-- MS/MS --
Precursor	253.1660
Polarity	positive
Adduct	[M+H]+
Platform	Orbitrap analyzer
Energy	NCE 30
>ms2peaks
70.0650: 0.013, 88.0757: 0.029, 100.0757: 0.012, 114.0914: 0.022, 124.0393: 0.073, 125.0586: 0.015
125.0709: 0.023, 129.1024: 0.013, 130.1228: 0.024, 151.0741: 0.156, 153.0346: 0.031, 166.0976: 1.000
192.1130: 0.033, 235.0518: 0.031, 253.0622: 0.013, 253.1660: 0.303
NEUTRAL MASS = 252.1586
FORMULA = C12H20N4O2
FRAGMENTS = 192.1130 C10H14N3O+, 166.0976 C8H12N3O+, 151.0741 C7H9N3O+
SMILES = COc1c(C)ncnc1N1CCN(CCO)CC1
